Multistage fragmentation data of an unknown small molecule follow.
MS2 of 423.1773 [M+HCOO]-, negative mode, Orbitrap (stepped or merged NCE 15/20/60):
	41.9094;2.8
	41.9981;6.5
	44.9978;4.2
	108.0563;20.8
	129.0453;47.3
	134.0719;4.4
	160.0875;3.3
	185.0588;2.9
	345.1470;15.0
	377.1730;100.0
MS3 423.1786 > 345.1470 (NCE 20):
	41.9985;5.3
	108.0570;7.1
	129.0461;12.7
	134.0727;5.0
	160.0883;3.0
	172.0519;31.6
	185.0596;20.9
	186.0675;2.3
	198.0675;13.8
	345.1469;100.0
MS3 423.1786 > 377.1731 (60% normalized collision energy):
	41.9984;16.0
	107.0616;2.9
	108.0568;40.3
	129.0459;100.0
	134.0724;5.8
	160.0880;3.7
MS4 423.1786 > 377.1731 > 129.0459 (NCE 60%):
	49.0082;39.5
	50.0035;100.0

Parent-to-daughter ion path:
C21H23N6O4- -(C2H6O3)-> C19H17N6O-
C21H23N6O4- -(CH2O2)-> C20H21N6O2- -(C12H16N4O2)-> C8H5N2-
1. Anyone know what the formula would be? C20H22N6O2
2. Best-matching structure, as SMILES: COC1CC(CNC(=O)c2cnc3cnccc3c2)N(c2cc(C)ncn2)C1
